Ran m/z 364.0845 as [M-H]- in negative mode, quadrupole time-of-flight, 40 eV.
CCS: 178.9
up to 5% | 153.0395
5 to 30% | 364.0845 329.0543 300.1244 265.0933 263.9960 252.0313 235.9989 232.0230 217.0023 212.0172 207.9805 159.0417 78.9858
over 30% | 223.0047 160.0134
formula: C15H18F3NO4S
smiles: CS(=O)(=O)c1cc(CNC(=O)C2CCOCC2)cc(C(F)(F)F)c1
name: N-{[3-methanesulfonyl-5-(trifluoromethyl)phenyl]methyl}oxane-4-carboxamide
